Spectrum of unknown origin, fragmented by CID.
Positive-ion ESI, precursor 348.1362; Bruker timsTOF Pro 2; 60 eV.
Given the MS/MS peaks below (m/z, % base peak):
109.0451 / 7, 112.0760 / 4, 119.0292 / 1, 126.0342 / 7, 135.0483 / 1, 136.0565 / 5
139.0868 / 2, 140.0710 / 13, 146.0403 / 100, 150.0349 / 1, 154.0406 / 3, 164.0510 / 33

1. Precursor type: [M+H]+
2. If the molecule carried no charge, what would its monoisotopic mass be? 347.1281
3. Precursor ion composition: C17H19FN3O4+
4. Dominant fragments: 164.0510 C9H7FNO+, 146.0403 C9H5FN+, 140.0710 C7H10NO2+, 136.0565 C8H7FN+, 126.0342 C9H4N+, 112.0760 C6H10NO+, 109.0451 C7H6F+
5. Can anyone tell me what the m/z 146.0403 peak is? C9H5FN+
6. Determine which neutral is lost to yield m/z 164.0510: C8H12N2O3
7. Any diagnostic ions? 109.0451 = fluorobenzyl
8. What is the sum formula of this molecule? C17H18FN3O4
9. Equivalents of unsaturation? 10
10. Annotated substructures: amide, lactam, imide, benzene ring, aryl fluoride
11. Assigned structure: C(CNC(=O)C1CC(=O)Nc2cc(F)ccc21)N1C(=O)CCCC1=O
12. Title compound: N-[2-(2,6-dioxopiperidin-1-yl)ethyl]-7-fluoro-2-oxo-1,2,3,4-tetrahydroquinoline-4-carboxamide
